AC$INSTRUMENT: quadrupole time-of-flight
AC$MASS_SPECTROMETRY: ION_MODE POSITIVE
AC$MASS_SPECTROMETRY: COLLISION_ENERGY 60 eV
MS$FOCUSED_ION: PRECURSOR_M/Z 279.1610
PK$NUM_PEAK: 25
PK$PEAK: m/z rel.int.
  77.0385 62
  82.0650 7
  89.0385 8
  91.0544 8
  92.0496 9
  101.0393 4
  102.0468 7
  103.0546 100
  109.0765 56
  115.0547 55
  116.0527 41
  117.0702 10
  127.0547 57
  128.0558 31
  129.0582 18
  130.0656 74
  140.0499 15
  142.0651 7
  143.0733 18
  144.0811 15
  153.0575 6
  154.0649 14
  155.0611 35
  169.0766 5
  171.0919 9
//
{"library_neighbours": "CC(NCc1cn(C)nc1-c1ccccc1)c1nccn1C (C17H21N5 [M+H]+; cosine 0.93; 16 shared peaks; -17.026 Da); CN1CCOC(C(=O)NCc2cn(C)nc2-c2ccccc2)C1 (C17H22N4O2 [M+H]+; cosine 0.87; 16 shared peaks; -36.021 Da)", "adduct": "[M+H]+", "candidate_formulas": "C14H19FN4O (-2.0 ppm), C17H18N4 (+2.1 ppm), C9H19F5N4 (+2.6 ppm), C16H23ClN2 (-4.5 ppm), C14H24F2OS (+7.7 ppm); 15 CHNOPSFCl formulas within 10 ppm", "formula": "C17H18N4", "fragments": "155.0611 C10H7N2+; 154.0649 C11H8N+; 140.0499 C10H6N+; 109.0765 C6H9N2+; 77.0385 C6H5+", "smiles": "c1(NCc2cn(C)nc2-c2ccccc2)cnccc1C", "name": "4-methyl-N-[(1-methyl-3-phenyl-1H-pyrazol-4-yl)methyl]pyridin-3-amine"}
